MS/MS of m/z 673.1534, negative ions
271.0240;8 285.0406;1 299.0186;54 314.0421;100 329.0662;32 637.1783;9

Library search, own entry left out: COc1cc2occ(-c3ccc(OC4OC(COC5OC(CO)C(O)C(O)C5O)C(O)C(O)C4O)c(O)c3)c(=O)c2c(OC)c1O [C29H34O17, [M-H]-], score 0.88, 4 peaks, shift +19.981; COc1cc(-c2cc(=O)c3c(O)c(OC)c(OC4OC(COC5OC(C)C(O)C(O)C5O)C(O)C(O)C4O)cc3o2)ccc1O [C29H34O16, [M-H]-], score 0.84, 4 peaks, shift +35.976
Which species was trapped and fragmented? [M+Cl]-
If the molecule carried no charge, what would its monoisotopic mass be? 638.1847
Neutral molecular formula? C29H34O16
Losses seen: ClH (hydrogen chloride) to 637.1783
What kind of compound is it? Flavonoids
Natural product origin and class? Shikimates and Phenylpropanoids; Flavonoids; Flavonols
Functional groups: phenol; alcohol; methoxy; glycoside; benzene ring
Compound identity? Ombuoside
Please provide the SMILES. COc1cc(O)c2c(=O)c(OC3OC(COC4OC(C)C(O)C(O)C4O)C(O)C(O)C3O)c(-c3ccc(OC)c(O)c3)oc2c1
Genus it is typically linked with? Gynostemma
Instrument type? Orbitrap ID-X
CE: merged NCE 15/20/60
